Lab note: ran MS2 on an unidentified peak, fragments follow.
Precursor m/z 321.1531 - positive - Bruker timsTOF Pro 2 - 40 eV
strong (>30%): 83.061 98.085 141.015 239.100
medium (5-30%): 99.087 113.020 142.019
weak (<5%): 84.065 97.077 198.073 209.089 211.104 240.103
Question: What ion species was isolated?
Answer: [M+H]+
Question: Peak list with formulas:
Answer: 239.100 C12H13F2N2O+; 209.089 C11H11F2N2+; 141.015 C7H3F2O+; 113.020 C6H3F2+; 98.085 C5H10N2+; 97.077 C5H9N2+; 83.061 C4H7N2+
Question: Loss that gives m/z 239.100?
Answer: C4H6N2
Question: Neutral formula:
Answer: C16H18F2N4O
Question: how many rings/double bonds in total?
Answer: 9
Question: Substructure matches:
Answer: amide, tertiary amine, benzene ring, piperazine, imidazole, aryl fluoride
Question: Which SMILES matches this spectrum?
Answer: CN1CCN(C(=O)c2ccc(F)c(F)c2)CC1c1nccn1C
